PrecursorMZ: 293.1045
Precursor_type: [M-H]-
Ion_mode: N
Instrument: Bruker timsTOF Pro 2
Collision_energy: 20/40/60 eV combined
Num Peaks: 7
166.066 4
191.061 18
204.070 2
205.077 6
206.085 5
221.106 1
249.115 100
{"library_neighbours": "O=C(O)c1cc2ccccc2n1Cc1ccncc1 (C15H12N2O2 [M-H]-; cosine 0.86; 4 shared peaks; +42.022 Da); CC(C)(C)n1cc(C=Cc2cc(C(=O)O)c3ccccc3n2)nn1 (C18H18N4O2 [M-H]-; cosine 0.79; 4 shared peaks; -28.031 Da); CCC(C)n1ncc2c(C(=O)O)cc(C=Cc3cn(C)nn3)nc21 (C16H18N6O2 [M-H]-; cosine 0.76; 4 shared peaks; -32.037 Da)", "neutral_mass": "294.1117", "formula": "C16H14N4O2", "rdbe": "12", "smiles": "c1cccc2c(C(=O)O)c(C)c(C=Cc3cnnn3C)nc12"}
